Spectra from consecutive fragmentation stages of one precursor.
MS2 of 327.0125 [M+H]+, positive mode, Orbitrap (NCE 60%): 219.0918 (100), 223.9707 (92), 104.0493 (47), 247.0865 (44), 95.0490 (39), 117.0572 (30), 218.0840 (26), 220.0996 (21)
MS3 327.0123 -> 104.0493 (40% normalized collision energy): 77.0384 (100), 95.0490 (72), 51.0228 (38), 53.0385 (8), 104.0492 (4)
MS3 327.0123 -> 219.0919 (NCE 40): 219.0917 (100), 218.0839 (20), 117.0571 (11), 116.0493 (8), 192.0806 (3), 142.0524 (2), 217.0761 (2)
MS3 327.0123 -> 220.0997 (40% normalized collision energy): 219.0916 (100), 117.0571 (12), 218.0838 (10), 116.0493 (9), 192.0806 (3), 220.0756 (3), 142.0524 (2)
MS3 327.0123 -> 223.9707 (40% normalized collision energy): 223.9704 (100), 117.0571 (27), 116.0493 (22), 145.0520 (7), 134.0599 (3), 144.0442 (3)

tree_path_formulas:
C16H12BrN2O+ -(CHBrO)-> C15H11N2+
C16H12BrN2O+ -(CBrO)-> C15H12N2+
Q: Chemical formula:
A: C16H11BrN2O
Q: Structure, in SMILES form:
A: c1cccc(-n2cc(-c3ccccn3)cc(Br)c2=O)c1
